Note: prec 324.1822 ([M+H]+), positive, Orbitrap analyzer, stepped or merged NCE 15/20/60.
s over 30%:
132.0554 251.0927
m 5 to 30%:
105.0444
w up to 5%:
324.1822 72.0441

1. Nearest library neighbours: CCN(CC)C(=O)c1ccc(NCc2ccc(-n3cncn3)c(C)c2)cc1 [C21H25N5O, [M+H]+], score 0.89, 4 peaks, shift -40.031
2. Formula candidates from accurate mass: C10H23ClFN9 (+0.1 ppm), C18H21N5O (+1.0 ppm), C10H22F5N5O (+1.5 ppm), C13H21F4N5 (+5.0 ppm); 11 CHNOPSFCl formulas within 5 ppm
3. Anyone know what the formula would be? C18H21N5O
4. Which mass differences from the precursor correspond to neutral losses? C4H11N (diethylamine) to 251.0927
5. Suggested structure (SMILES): CCN(CC)C(=O)c1ccc(NCc2cnc3ccnn3c2)cc1
